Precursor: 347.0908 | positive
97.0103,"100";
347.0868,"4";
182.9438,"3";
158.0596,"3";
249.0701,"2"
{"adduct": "[M+H]+", "neutral_mass": "346.0833", "candidate_formulas": "C16H15ClN4O3 (+0.7 ppm), C19H16F2O2S (-1.1 ppm), C15H15N4O4P (+1.2 ppm); 52 CHNOPSFCl formulas within 5 ppm", "formula": "C16H15ClN4O3", "smiles": "Cc1ccc(NC(=O)Cn2c(C)nc3onc(C)c3c2=O)c(Cl)c1", "name": "N-(2-CHLORO-4-METHYLPHENYL)-2-{3,6-DIMETHYL-4-OXO-4H,5H-[1,2]OXAZOLO[5,4-D]PYRIMIDIN-5-YL}ACETAMIDE", "instrument": "Orbitrap ID-X", "collision_energy": "NCE 30"}
